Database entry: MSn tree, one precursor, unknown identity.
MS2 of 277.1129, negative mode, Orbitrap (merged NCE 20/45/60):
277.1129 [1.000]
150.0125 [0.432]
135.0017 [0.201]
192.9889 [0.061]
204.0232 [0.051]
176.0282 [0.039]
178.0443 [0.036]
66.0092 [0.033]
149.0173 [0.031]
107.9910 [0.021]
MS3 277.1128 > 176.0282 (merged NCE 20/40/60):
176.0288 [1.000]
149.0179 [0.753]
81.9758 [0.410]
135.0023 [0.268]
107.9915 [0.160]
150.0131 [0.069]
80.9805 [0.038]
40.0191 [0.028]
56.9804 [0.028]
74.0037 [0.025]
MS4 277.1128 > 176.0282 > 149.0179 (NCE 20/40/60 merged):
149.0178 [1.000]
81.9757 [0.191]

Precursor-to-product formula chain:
C13H17N4OS- -(C5H11NO)-> C8H6N3S- -(CHN)-> C7H5N2S-
What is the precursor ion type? [M-H]-. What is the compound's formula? C13H18N4OS. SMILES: CC(Nc1ncnc2ccsc12)C(=O)NC(C)(C)C.
